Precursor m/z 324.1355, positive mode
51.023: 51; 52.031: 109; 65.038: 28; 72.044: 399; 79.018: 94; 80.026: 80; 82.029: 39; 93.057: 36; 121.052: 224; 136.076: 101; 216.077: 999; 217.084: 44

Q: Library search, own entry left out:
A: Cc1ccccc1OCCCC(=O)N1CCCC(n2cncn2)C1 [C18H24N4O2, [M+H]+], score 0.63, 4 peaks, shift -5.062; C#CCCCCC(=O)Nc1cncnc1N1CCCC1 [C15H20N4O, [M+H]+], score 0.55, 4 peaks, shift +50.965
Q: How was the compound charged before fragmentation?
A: [M+H]+
Q: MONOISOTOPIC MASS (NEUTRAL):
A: 323.1270
Q: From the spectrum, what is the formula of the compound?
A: C18H17N3O3
Q: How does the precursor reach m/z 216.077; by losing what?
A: C7H8O
Q: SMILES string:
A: Cc1ccccc1OCc1ccc(-c2nc(C#N)c(N(C)C)o2)o1
Q: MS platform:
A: Orbitrap ID-X, MSn scans merged into one pseudo-MS2
Q: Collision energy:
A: NCE 15/20/40/60 merged
